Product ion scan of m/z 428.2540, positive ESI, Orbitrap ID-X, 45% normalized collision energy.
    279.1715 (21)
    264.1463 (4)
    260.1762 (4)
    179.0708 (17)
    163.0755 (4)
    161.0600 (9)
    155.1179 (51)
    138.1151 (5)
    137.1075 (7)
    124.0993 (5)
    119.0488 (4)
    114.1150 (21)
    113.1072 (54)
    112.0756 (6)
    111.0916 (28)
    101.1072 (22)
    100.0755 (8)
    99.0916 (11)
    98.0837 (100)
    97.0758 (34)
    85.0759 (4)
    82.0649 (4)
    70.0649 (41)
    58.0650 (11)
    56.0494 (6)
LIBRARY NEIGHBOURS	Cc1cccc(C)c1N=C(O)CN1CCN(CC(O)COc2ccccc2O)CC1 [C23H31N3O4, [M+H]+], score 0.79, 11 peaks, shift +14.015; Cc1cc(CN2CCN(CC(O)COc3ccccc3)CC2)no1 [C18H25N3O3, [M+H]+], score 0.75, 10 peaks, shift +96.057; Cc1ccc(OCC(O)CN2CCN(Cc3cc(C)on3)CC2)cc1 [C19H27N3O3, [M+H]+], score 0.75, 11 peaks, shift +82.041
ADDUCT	[M+H]+
CANDIDATE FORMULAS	C22H35F2N3OS (-0.4 ppm), C24H33N3O4 (-0.9 ppm), C25H34FN3S (+2.3 ppm), C23H36F2NO2P (+3.6 ppm), C17H38FN5O2S2 (+3.8 ppm); 34 CHNOPSFCl formulas within 5 ppm
FORMULA	C24H33N3O4
RDBE	10
GROUPS	amide, alcohol, methoxy, tertiary amine, benzene ring, piperazine
SMILES	COc1ccccc1OCC(O)CN1CCN(CC(=O)Nc2c(C)cccc2C)CC1
NAME	ranolazine
